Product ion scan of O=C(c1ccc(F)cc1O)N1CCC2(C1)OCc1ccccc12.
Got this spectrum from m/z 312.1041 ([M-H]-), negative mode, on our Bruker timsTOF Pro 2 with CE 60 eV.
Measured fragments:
# TALL (over 30%)
142.0655,115.0551,111.0253,110.0176
# MEDIUM (5 to 30%)
156.0823,144.0808,140.0498,136.0199,129.0699,117.0700,116.0503,109.0089,91.0186
# SHORT (up to 5%)
264.0829,250.0660,170.0605,154.0661,154.0295,131.0496,89.0044
